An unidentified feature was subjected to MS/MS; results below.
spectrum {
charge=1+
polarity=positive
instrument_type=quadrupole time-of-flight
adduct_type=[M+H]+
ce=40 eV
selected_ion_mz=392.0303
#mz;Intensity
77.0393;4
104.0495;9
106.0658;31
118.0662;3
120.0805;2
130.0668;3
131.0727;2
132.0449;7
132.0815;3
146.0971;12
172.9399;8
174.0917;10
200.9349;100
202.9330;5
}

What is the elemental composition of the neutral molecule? C18H15BrFNO3. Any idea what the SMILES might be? Brc1c(F)cccc1C(=O)OCC1CC(=O)N(c2ccccc2)C1.
